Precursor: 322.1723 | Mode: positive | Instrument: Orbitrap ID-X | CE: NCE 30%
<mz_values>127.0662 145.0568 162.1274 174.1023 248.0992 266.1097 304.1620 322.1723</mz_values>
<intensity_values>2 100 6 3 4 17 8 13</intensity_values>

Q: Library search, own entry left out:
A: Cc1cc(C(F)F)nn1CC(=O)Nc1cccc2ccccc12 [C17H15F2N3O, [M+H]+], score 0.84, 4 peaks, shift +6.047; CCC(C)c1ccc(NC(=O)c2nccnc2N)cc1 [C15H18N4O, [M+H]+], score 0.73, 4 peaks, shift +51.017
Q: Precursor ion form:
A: [M+H]+
Q: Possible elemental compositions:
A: C17H21F2N3O (-0.8 ppm), C12H21F6N3 (+3.3 ppm), C12H19N9O2 (-3.6 ppm); 14 CHNOPSFCl formulas within 5 ppm
Q: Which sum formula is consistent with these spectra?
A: C17H21F2N3O
Q: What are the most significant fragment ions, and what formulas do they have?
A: 304.1620 C17H20F2N3+, 266.1097 C13H14F2N3O+, 145.0568 C6H7F2N2+
Q: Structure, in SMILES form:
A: CCC(C)c1ccc(NC(=O)Cn2nc(C(F)F)cc2C)cc1
